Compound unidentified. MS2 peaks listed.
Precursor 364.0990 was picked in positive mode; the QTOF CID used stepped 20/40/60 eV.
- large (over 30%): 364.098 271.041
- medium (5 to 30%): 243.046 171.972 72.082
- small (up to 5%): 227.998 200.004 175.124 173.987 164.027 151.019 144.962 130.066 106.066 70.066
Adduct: [M+H]+
Formula: C18H19Cl2N3O
Smiles: CN(CCc1ccccn1)C1CCN(c2ccc(Cl)cc2Cl)C1=O
